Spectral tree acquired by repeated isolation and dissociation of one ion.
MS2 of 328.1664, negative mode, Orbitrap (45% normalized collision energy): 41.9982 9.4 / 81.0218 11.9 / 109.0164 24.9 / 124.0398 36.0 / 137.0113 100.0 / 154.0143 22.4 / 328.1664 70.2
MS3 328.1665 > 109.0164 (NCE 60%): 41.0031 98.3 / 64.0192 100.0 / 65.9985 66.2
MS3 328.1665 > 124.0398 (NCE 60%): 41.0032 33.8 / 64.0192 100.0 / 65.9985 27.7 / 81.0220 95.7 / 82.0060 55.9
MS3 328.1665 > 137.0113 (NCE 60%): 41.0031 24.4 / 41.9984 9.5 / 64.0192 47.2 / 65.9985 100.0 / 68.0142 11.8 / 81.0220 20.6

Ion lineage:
C18H22N3O3- -(C13H19N2O)-> C5H3NO2-
C18H22N3O3- -(C12H16N2O)-> C6H6NO2-
C18H22N3O3- -(C12H19N2)-> C6H3NO3-
{"adduct": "[M-H]-", "formula": "C18H23N3O3", "smiles": "COc1cc(=O)[nH]cc1C(=O)N1CCCCCC1c1cccn1C"}
